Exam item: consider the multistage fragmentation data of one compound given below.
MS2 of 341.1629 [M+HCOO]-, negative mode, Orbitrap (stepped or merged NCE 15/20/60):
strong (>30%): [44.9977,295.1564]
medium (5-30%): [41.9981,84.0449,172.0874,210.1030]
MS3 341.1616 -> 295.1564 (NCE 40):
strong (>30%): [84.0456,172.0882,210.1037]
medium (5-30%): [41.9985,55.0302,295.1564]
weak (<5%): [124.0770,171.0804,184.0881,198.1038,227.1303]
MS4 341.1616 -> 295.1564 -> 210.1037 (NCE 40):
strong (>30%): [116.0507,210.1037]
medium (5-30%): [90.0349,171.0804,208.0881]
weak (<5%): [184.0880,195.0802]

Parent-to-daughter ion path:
C18H21N4O3- -(CH2O2)-> C17H19N4O- -(C4H7NO)-> C13H12N3-
1. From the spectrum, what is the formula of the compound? C17H20N4O
2. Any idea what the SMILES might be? O=C(NC1CCc2nnc(Cc3ccccc3)n2C1)C1CC1
